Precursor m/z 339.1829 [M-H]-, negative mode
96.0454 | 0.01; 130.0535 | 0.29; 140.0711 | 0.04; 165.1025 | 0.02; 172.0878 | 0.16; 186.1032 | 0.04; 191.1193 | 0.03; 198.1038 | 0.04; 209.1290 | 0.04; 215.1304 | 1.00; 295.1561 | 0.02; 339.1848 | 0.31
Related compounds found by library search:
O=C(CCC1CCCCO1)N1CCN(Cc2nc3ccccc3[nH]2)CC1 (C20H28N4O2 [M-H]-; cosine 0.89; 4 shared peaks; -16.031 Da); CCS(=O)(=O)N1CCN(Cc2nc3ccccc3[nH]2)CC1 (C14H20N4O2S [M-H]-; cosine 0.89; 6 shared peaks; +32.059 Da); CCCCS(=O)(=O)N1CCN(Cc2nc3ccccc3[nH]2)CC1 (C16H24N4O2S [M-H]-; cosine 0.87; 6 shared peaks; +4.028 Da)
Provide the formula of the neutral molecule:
C19H24N4O2
Structural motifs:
amide; tertiary amine; benzene ring; piperazine; imidazole
Which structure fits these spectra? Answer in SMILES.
O=C(C1CC2CCC1O2)N1CCN(Cc2nc3ccccc3[nH]2)CC1
State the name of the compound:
2-[(4-{7-oxabicyclo[2.2.1]heptane-2-carbonyl}piperazin-1-yl)methyl]-1H-1,3-benzodiazole
Instrument:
Bruker timsTOF Pro 2
CE:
40 eV
CCS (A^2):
185.6
